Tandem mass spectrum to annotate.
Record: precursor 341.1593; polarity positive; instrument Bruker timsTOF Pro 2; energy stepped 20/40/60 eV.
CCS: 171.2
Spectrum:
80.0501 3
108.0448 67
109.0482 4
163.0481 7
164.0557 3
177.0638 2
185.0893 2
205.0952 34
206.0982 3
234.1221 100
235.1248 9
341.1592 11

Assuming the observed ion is [M+H]+, M is 341.1593 - 1.0073 = 340.1520 Da.
Searched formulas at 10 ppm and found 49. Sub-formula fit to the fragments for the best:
C11H17FN10O2 +0.1 ppm, 91%
C13H20F4N4O2 -0.6 ppm, 92%
C14H24F3N2O2P -2.1 ppm, 93%
C16H19F3N4O +2.7 ppm, 97%
C13H23F3N4OS -7.2 ppm, 93%
Given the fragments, C16H19F3N4O is the most plausible formula (+2.7 ppm; RDBE 8).
How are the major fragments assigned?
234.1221 C10H15F3N3+, loss of C6H5NO
205.0952 C9H12F3N2+, loss of C7H8N2O
164.0557 C6H7F3N2+, loss of C10H13N2O
163.0481 C6H6F3N2+, loss of C10H14N2O
108.0448 C6H6NO+, loss of C10H14F3N3
Proposed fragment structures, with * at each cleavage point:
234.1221 *N1CCCC(c2nc(C(F)(F)F)cn2C)C1
164.0557 *C(*)c1nc(C(F)(F)F)cn1C
163.0481 *C(*)c1nc(C(F)(F)F)cn1C
108.0448 *C(=O)c1cc[nH]c1C
Result: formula C16H19F3N4O, SMILES C1C(c2nc(C(F)(F)F)cn2C)CCCN1C(=O)c1cc[nH]c1C
